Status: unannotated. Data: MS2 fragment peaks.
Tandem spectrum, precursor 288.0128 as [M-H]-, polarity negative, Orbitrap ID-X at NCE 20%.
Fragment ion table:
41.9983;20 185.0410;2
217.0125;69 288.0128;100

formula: C14H8FNO3S
rdbe: 11
class: Organoheterocyclic compounds > Azolidines > Thiazolidines
smiles: O=C1NC(=O)C(=Cc2ccc(-c3ccc(F)cc3)o2)S1
